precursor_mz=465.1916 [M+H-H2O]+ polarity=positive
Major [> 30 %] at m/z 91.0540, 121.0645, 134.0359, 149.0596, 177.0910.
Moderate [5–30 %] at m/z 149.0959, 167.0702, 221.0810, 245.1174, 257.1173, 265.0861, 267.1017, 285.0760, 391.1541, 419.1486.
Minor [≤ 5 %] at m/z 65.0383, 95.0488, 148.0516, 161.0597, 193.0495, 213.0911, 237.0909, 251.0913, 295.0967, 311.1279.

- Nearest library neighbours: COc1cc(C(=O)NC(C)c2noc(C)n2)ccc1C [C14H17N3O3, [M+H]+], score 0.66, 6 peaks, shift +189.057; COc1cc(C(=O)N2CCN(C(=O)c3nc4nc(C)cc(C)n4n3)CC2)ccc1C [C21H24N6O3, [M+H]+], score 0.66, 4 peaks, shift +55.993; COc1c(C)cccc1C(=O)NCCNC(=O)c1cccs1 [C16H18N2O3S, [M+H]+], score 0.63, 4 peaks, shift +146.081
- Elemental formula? C27H30O8
- Parent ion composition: C27H29O7+
- Identify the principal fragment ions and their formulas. 419.1486 C25H23O6+, 245.1174 C15H17O3+, 221.0810 C12H13O4+, 177.0910 C11H13O2+, 149.0596 C9H9O2+, 134.0359 C8H6O2+, 121.0645 C8H9O+, 91.0540 C7H7+
- Please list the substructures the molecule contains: ester; alcohol; methoxy; benzene ring
- Annotation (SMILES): CCOC(=O)C(Oc1ccccc1OC)C(O)c1cc(OC)c(OCc2ccccc2)c(OC)c1
- Instrument: Orbitrap ID-X
- CE: stepped or merged NCE 15/20/60
